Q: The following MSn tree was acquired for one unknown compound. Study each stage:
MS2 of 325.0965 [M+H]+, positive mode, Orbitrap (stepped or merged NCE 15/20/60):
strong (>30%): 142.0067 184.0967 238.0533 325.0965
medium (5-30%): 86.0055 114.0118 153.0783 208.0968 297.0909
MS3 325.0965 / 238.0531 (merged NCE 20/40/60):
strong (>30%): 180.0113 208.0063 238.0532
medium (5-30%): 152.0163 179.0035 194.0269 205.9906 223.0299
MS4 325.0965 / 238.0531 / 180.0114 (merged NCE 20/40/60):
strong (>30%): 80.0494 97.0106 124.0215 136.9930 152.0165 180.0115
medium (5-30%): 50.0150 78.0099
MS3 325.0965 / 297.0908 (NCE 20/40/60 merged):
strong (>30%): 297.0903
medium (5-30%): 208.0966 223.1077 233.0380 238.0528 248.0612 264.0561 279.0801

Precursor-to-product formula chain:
C13H17N4O4S+, minus C2H5N3O gives C11H12NO3S+, minus C3H6O gives C8H6NO2S+
C13H17N4O4S+, minus N2 gives C13H17N2O4S+
formula: C13H16N4O4S
smiles: COc1cc(NC(=O)CSc2cn[nH]n2)cc(OC)c1OC
